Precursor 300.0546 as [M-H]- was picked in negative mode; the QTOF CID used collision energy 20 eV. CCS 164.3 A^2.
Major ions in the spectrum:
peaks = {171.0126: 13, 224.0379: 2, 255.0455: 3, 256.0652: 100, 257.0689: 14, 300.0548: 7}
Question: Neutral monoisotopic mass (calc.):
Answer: 301.0620
Question: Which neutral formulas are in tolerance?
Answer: C12H15NO6S (-0.4 ppm), C8H11F4N5OS (-0.6 ppm), C8H12ClN9S (-2.0 ppm), C11H8ClN9 (+9.2 ppm); 48 CHNOPSFCl formulas within 10 ppm
Question: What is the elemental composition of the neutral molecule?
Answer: C12H15NO6S
Question: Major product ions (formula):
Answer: 256.0652 C11H14NO4S-; 171.0126 C7H7O3S-
Question: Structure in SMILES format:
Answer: COc1ccc(S(=O)(=O)N2CC(C(=O)O)C2)c(OC)c1
